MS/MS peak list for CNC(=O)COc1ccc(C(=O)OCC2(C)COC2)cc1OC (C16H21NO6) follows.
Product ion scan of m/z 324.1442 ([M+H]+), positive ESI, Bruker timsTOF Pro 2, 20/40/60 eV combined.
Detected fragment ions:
108.0210;0.07 123.0445;0.16[C7H7O2+] 137.0602;0.06[C8H9O2+] 151.0397;1.00[C8H7O3+] 166.0263;0.05[C8H6O4+]
222.0767;0.51[C11H12NO4+] 240.0868;0.05[C11H14NO5+] 324.1450;0.55[C16H22NO6+]
